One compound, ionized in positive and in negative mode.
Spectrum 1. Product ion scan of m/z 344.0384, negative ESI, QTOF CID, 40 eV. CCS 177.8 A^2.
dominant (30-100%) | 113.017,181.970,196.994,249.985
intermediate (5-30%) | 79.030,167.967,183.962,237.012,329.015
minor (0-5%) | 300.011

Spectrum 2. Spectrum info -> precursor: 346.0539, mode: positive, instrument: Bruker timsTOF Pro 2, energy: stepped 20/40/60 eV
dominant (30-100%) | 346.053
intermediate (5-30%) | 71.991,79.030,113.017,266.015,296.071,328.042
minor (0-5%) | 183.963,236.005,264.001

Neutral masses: 345.0457 from 344.0384 as [M-H]-, 345.0466 from 346.0539 as [M+H]+.
Candidate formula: C15H12ClN5OS. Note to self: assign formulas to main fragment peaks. from the [M-H]- precursor, 329.015 C14H8ClN5OS-, 249.985 C10H5ClN3OS-, 183.962 C7H3ClNOS-, 167.967 C7H3ClNS-, 113.017 C6H6Cl-. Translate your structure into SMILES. Cn1ccnc1Sc1ccc(Cl)cc1NC(=O)c1cnccn1. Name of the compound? N-{5-chloro-2-[(1-methyl-1H-imidazol-2-yl)sulfanyl]phenyl}pyrazine-2-carboxamide.
